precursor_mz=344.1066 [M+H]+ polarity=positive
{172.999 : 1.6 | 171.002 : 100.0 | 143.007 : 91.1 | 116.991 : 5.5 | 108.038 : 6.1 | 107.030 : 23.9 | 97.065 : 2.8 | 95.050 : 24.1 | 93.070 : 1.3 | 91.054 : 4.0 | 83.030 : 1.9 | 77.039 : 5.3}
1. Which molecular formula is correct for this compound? C16H19ClFNO4
2. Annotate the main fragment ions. 171.002 C8H5ClFO+, 143.007 C7H5ClF+, 108.038 C7H5F+, 107.030 C7H4F+, 91.054 C7H7+, 77.039 C6H5+
3. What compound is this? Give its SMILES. Cc1cc(C(=O)NCC(C(=O)O)C2CCOCC2)c(Cl)cc1F
4. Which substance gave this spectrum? 3-[(2-chloro-4-fluoro-5-methylphenyl)formamido]-2-(oxan-4-yl)propanoic acid
5. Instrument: Bruker timsTOF Pro 2
6. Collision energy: 60 eV
7. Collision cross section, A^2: 177.5
